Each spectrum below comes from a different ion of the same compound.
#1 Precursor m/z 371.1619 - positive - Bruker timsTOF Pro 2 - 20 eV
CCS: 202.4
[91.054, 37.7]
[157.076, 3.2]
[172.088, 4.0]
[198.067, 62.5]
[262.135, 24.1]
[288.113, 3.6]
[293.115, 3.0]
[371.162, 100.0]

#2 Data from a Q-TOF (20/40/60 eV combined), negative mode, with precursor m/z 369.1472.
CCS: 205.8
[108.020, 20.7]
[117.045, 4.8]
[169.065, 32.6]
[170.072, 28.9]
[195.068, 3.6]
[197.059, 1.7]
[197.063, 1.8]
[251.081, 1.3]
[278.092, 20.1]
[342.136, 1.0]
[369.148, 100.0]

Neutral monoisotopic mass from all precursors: 370.1546 from 371.1619 as [M+H]+, 370.1545 from 369.1472 as [M-H]-.
{"formula": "C21H18N6O", "fragments": "from the [M-H]- precursor, 278.092 C14H10N6O-; 195.068 C11H7N4-; 170.072 C10H8N3-; 117.045 C7H5N2-; 108.020 C4H2N3O-", "name": "N-(1-benzyl-1H-pyrazol-4-yl)-4-[(pyrimidin-2-yl)amino]benzamide", "smiles": "O=C(Nc1cnn(Cc2ccccc2)c1)c1ccc(Nc2ncccn2)cc1"}
